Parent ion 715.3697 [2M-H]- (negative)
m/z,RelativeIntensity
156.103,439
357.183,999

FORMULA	C20H26N2O4
FRAGMENTS	357.183 C20H25N2O4-, 156.103 C8H14NO2-
GROUPS	carboxylic acid; amide; lactam; benzene ring; piperidine
SMILES	O=C(O)CCC1CCCN(C(=O)Cc2ccc(N3CCCC3=O)cc2)C1
INSTRUMENT	Bruker timsTOF Pro 2
COLLISION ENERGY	stepped 20/40/60 eV
CCS	255.3
